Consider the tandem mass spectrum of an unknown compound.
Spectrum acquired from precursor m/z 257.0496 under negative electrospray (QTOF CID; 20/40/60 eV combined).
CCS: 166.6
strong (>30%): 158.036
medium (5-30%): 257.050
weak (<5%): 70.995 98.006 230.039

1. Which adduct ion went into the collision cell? [M-H]-
2. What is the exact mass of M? 258.0575
3. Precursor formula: C12H9N4OS-
4. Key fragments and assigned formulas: 158.036 C8H4N3O-
5. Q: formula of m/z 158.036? C8H4N3O-
6. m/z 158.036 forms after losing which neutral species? C4H5NS
7. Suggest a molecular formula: C12H10N4OS
8. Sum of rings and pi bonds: 10
9. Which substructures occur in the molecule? amide, benzene ring, imidazole, thiazole
10. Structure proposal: Cc1ncsc1C(=O)Nc1nc2ccccc2[nH]1
